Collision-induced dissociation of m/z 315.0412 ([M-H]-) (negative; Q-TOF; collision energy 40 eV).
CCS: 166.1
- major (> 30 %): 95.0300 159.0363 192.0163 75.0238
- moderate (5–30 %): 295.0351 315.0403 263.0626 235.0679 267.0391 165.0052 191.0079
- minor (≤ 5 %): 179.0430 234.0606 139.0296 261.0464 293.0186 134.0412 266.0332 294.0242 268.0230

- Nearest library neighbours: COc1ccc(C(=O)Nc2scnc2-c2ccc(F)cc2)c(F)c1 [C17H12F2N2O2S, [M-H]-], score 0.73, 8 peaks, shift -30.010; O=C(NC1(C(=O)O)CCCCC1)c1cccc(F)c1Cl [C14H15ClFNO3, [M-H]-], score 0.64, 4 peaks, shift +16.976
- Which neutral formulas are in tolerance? C16H10F2N2OS (+0.9 ppm), C11H18Cl2O6 (+1.4 ppm), C9H14ClF5O4 (-5.1 ppm), C18H8F4O (-8.4 ppm); 87 CHNOPSFCl formulas within 10 ppm
- Composition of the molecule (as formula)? C16H10F2N2OS
- What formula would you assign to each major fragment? 192.0163 C9H5FN2S-, 95.0300 C6H4F-, 75.0238 C6H3-
- Which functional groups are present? amide; benzene ring; thiazole; aryl fluoride
- Assigned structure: O=C(Nc1scnc1-c1ccc(F)cc1)c1ccccc1F
